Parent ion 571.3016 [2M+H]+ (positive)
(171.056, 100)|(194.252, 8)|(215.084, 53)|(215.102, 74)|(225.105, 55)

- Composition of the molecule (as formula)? C16H19N3O2
- Determine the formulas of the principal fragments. 171.056 C10H7N2O+
- Annotated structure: c1ccn(-c2cccc(C(=O)N3CCOCC3(C)C)c2)n1
- MS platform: Bruker timsTOF Pro 2
- Which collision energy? 60 eV
- CCS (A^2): 231.4
